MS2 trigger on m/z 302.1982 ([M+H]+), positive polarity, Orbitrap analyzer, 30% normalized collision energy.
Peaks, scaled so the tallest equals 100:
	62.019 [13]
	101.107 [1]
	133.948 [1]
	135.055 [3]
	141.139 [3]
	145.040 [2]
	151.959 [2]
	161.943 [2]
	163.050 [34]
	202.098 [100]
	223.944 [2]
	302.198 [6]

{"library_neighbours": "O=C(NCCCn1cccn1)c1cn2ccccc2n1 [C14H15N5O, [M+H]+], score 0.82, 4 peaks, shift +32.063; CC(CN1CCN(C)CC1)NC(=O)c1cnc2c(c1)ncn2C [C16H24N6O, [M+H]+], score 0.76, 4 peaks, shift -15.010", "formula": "C16H23N5O", "smiles": "CC(CNC(=O)c1ccc2cc[nH]c2n1)N1CCN(C)CC1"}
